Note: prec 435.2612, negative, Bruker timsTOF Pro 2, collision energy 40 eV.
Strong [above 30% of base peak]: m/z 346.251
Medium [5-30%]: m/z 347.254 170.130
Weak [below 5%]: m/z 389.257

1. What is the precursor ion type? [M+HCOO]-
2. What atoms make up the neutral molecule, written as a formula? C21H34N4O3
3. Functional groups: amide; urea; piperidine
4. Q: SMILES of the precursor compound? NC(=O)N1CCCC(CNC(=O)CNC(=O)CC23CC4CC(CC(C4)C2)C3)C1
5. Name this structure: 3-({2-[2-(adamantan-1-yl)acetamido]acetamido}methyl)piperidine-1-carboxamide
